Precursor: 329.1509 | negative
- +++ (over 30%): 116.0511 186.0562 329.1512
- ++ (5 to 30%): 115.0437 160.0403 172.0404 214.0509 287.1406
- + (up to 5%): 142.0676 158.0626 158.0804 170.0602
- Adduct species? [M-H]-
- Candidate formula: C18H22N2O4
- What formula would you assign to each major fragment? 287.1406 C16H19N2O3-, 214.0509 C12H8NO3-, 186.0562 C11H8NO2-, 172.0404 C10H6NO2-, 160.0403 C9H6NO2-, 158.0626 C10H8NO-, 116.0511 C8H6N-, 115.0437 C8H5N-
- Substructures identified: ester; amide; benzene ring; indole; morpholine
- Output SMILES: CC1CN(C(=O)C(C)OC(=O)c2cc3ccccc3[nH]2)CC(C)O1
- Instrument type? Bruker timsTOF Pro 2
- Collision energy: 20/40/60 eV combined
- CCS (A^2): 179.1
